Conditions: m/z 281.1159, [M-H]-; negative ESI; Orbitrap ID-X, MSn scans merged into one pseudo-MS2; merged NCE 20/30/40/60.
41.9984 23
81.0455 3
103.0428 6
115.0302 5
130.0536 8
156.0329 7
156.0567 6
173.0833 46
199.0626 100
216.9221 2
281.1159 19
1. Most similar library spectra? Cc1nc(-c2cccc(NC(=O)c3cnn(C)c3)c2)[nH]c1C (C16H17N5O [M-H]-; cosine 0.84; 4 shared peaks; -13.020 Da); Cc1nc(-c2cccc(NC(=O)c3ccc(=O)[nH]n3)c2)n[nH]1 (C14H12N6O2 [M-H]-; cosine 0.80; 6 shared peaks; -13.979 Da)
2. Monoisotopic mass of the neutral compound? 282.1229
3. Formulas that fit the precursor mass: C11H23O6P (-0.2 ppm), C14H14N6O (+0.9 ppm), C13H27ClS2 (-3.9 ppm); 14 CHNOPSFCl formulas within 5 ppm
4. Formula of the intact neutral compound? C14H14N6O
5. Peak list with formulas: 199.0626 C10H7N4O-; 173.0833 C9H9N4-; 156.0567 C9H6N3-; 103.0428 C7H5N-; 41.9984 CNO-
6. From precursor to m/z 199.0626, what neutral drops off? C4H6N2
7. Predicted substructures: amide; benzene ring; pyrazole
8. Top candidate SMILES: c1cc(NC(=O)c2cnn(C)c2)cc(-c2n[nH]c(C)n2)c1
